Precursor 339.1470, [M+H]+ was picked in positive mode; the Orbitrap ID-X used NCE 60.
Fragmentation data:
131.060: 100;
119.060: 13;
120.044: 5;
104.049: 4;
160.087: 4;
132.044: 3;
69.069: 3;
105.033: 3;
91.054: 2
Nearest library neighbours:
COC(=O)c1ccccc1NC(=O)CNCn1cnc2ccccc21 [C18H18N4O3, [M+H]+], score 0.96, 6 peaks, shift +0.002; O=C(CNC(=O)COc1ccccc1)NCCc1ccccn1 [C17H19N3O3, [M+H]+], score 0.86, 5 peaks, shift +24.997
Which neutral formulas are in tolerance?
C12H23ClF4N2O2 (+3.9 ppm), C15H22N4O3S (-4.5 ppm), C10H20ClFN8O2 (+4.6 ppm), C9H21F3N4O6 (-4.7 ppm); 25 CHNOPSFCl formulas within 5 ppm
Top-ranked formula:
C15H22N4O3S
